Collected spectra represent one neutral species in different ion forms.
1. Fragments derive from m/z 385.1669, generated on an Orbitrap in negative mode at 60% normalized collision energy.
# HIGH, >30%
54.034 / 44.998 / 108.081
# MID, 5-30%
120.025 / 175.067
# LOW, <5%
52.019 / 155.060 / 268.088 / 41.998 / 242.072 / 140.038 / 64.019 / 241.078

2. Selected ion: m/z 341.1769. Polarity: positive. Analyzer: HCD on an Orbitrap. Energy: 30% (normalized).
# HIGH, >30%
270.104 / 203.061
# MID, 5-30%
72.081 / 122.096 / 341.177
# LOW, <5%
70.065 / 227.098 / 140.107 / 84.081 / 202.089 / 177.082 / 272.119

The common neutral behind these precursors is 340.1687 from 385.1669 as [M+HCOO]-; 340.1696 from 341.1769 as [M+H]+.
formula	C19H21FN4O
fragments	from the [M+HCOO]- precursor, 175.067 C10H8FN2-; 155.060 C10H7N2-; 108.081 C7H10N-; 54.034 C3H4N-; 52.019 C3H2N-
smiles	Cn1nc(-c2ccc(F)cc2)cc1C(=O)NCC#CCN1CCCC1
